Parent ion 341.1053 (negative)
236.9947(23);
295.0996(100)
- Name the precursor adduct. [M+HCOO]-
- Top-ranked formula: C16H13FN4O
- What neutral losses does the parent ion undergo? CH2O2 (formic acid from the adduct) to 295.0996
- How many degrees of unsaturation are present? 12
- Elucidated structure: Cn1cnc(-c2cccc(NC(=O)c3ccc(F)cc3)c2)n1
- MS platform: Orbitrap ID-X
- Energy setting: 20% (normalized)
